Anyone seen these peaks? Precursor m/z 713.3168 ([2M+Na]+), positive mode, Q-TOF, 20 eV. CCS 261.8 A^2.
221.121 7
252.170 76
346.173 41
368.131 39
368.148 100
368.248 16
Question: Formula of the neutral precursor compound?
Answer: C17H23N5OS
Question: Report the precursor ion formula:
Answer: C34H46N10NaO2S2+
